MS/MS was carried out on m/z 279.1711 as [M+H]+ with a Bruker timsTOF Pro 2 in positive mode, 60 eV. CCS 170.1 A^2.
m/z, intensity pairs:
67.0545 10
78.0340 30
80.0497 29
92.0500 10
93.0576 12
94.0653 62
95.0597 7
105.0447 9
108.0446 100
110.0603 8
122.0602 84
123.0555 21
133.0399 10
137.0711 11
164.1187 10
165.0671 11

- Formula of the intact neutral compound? C15H22N2O3
- What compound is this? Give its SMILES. c1cc(OC)ncc1CNC(=O)C1CCCOC1CC
